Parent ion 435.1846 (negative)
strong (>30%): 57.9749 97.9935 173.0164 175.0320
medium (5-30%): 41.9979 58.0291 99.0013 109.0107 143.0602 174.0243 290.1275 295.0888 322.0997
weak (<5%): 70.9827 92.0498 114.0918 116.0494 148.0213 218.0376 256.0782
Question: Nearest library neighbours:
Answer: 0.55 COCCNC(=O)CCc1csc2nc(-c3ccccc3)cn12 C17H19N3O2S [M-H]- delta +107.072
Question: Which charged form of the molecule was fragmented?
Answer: [M-H]-
Question: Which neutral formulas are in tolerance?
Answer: C23H32O6S (-0.2 ppm), C22H30FN2O4P (-1.9 ppm), C24H28N4O2S (-3.3 ppm); 88 CHNOPSFCl formulas within 5 ppm
Question: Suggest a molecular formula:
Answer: C24H28N4O2S
Question: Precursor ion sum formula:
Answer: C24H27N4O2S-
Question: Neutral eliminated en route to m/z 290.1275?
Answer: C6H11NOS
Question: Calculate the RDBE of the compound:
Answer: 13
Question: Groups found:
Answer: amide, thioether, benzene ring, imidazole
Question: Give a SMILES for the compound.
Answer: O=C(NCc1ccc(C)cc1)c1ccc(-n2ccnc2SCC(=O)NC(C)(C)C)cc1
Question: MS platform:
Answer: Orbitrap ID-X
Question: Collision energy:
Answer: 60% (normalized)
